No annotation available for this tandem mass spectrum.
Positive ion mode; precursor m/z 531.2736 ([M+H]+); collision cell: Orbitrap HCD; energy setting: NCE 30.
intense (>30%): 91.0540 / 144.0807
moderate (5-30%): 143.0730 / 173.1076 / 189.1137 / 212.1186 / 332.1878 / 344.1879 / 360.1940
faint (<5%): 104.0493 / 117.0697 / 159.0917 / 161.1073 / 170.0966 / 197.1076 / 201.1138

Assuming [M+H]+, what neutral mass results? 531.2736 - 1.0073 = 530.2663 Da.
137 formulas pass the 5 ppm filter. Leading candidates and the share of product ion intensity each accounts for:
C27H39FN6S2 +0.3 ppm, 100%
C27H31FN10O -0.6 ppm, 100%
C28H39ClN4O4 +0.6 ppm, 100%
C27H39N4O5P +1.0 ppm, 100%
C30H30N10 +1.6 ppm, 100%
Candidate C30H30N10 preferred (+1.6 ppm, RDBE 21); candidates such as C27H39FN6S2 achieve the same coverage only with more heteroatom kinds.
Here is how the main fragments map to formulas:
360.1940 C20H22N7+, loss of C10H9N3
189.1137 C10H13N4+, loss of C20H18N6
91.0540 C7H7+, loss of C23H24N10; benzyl/tropylium
Assigned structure c1ccccc1Cn1cc(CN(Cc2cn(Cc3ccccc3)nn2)Cc2cn(Cc3ccccc3)nn2)nn1; molecular formula C30H30N10.
